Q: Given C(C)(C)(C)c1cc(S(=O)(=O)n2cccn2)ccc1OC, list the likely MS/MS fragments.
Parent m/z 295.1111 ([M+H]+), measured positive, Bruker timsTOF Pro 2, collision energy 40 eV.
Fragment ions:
- 91.055 = 67
- 93.071 = 11
- 105.071 = 100
- 117.071 = 12
- 118.078 = 13
- 131.087 = 15
- 133.066 = 27
- 133.102 = 52
CCS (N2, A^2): 167.6
